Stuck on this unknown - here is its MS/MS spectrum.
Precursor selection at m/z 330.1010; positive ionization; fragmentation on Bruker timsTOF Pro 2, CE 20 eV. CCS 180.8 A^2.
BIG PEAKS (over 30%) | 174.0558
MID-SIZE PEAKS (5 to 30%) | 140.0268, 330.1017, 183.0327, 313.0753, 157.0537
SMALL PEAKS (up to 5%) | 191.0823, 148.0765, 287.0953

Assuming [M+H]+, subtracting the adduct gives 330.1010 - 1.0073 = 329.0937 Da for the neutral.
There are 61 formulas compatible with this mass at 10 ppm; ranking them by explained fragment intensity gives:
C12H13F2N5O4 +0.5 ppm, 100%
C17H16ClN3O2 +1.9 ppm, 100%
C16H16N3O3P +2.4 ppm, 100%
C15H15N5O2S -2.8 ppm, 100%
Both C17H16ClN3O2 and C12H13F2N5O4 annotate the same product ions, yet the formula is C17H16ClN3O2 (+1.9 ppm, RDBE 11).
Working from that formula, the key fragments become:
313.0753 C17H14ClN2O2+, loss of ammonia (H3N)
191.0823 C10H11N2O2+, loss of C7H6ClN
183.0327 C8H8ClN2O+, loss of C9H9NO
174.0558 C10H8NO2+, loss of C7H9ClN2
157.0537 C7H10ClN2+, loss of C10H7NO2
148.0765 C9H10NO+, loss of C8H7ClN2O
140.0268 C7H7ClN+, loss of C10H10N2O2
Candidate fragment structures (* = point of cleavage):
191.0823 *NC(=O)c1cc2cc(OC)ccc2[nH]1
183.0327 *C(=O)NC(C)c1ccc(Cl)cn1
174.0558 *C(=O)c1cc2cc(OC)ccc2[nH]1
157.0537 *NC(C)c1ccc(Cl)cn1
All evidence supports C17H16ClN3O2 with the connectivity c1c(OC)ccc2[nH]c(C(=O)NC(C)c3ccc(Cl)cn3)cc12.
